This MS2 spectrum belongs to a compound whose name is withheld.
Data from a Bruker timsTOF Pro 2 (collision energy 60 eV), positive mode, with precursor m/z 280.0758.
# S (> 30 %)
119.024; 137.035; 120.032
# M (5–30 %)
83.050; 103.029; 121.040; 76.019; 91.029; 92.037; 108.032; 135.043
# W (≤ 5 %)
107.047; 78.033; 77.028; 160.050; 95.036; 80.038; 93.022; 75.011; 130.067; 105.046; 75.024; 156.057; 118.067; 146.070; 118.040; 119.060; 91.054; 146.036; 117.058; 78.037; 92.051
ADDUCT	[M+H]+
FORMULA	C12H13N3O3S
SMILES	C1C(C)C1c1nc(-c2ccnc(S(C)(=O)=O)c2)no1
